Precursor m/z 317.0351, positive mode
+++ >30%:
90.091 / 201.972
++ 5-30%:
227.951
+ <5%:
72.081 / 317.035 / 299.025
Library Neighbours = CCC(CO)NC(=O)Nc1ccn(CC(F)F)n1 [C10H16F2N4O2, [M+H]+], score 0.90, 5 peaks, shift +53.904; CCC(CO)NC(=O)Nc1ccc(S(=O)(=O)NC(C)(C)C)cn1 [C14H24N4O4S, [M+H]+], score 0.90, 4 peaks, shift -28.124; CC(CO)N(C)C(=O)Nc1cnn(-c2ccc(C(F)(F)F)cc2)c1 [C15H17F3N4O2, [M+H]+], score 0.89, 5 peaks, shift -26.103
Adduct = [M+H]+
Candidate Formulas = C8H11F3N4O2S2 (+0.9 ppm), C12H6FN6O2P (+1.4 ppm), C9H11ClF2N2O6 (+1.4 ppm), C12H13ClN2O4S (-2.0 ppm), C9H7F2N6O3P (-2.2 ppm); 47 CHNOPSFCl formulas within 5 ppm
Formula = C8H11F3N4O2S2
Fragments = 227.951 C4HF3N3OS2+; 201.972 C3H3F3N3S2+; 90.091 C4H12NO+
Smiles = CC(CO)CNC(=O)Nc1nnc(SC(F)(F)F)s1
Instrument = Orbitrap ID-X
Collision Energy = NCE 15
